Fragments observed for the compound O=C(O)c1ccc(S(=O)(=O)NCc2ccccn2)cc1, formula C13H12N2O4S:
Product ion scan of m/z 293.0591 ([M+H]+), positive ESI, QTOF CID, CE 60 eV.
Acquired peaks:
Product m/z | I(rel) [%]
65.0393 | 27.5
75.0236 | 14.3
78.0345 | 7.4
78.0472 | 2.2
79.0424 | 16.2
80.0501 | 56.4
92.0501 | 100.0
93.0341 | 5.0
103.0182 | 3.7
105.0452 | 8.2
107.0610 | 41.4
121.0294 | 8.3
137.0177 | 4.3
CCS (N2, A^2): 167.9
